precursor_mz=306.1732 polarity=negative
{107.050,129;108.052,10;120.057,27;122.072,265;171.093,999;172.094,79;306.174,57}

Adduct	[M-H]-
Candidate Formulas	C18H21N5 (+2.5 ppm), C10H25N7O2S (+4.7 ppm), C12H23F2N5O2 (-4.9 ppm), C17H25NO4 (+6.9 ppm), C16H31Cl2N (-9.4 ppm); 16 CHNOPSFCl formulas within 10 ppm
Formula	C18H21N5
Fragments	171.093 C11H11N2-, 122.072 C6H8N3-, 107.050 C5H5N3-
Rdbe	11
Smiles	Cc1nc2ccccc2c(N2CCC(c3nnc[nH]3)CC2)c1C
Instrument	Bruker timsTOF Pro 2
Collision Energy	40 eV
Ccs	179.6
